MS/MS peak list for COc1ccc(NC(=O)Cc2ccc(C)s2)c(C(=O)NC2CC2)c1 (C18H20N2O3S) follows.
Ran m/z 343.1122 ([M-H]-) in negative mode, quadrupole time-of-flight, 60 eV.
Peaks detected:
107.039 ... 466
109.011 ... 37
118.030 ... 752
160.028 ... 115
161.036 ... 1000
162.055 ... 51
174.056 ... 158
189.067 ... 95
CCS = 187.7
